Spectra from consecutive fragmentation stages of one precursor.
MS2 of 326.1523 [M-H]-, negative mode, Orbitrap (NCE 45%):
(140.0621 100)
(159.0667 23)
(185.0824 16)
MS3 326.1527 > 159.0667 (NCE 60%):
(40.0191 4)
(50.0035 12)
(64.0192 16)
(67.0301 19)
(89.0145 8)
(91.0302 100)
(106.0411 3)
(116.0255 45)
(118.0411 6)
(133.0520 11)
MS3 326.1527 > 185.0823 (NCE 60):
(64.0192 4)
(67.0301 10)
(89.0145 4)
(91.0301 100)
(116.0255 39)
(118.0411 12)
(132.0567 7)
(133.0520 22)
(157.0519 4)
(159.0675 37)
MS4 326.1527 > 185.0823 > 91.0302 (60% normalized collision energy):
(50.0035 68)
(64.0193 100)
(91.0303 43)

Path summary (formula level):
C16H17FN7- -(C8H10FN3)-> C8H7N4-
C16H17FN7- -(C6H8FN3)-> C10H9N4- -(C5H6N2)-> C5H3N2-
{"formula": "C16H18FN7", "smiles": "CCc1ncnc(N2CCN(c3ncnc4cc[nH]c34)CC2)c1F"}
